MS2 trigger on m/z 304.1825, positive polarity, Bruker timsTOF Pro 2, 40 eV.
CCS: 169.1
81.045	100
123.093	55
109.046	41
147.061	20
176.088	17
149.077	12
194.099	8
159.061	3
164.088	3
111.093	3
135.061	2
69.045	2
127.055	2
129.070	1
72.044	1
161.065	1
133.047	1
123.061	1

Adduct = [M+H]+
Neutral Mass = 303.1747
Formula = C17H22FN3O
Diagnostic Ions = 109.046 = fluorobenzyl
Rdbe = 8
Groups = alcohol, tertiary amine, benzene ring, pyrrolidine, imidazole, aryl fluoride
Smiles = CC(C)n1ccnc1CN1CC(O)CC1c1ccc(F)cc1
